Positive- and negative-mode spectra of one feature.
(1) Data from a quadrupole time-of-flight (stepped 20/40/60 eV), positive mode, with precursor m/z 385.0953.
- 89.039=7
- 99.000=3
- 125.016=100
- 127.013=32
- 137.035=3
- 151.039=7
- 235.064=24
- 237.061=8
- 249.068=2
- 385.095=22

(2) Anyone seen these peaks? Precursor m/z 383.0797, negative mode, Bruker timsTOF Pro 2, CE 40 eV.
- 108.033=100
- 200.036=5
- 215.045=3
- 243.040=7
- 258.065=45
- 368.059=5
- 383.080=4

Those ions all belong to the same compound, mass 384.0880 from 385.0953 as [M+H]+; 384.0870 from 383.0797 as [M-H]-.
1. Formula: C20H17ClN2O4
2. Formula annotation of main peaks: from the [M+H]+ precursor, 235.064 C12H12ClN2O+; 151.039 C8H7O3+; 125.016 C7H6Cl+; 89.039 C7H5+
3. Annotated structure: COc1ccc(C(=O)Nc2ccc(=O)n(Cc3ccccc3Cl)c2)c(O)c1
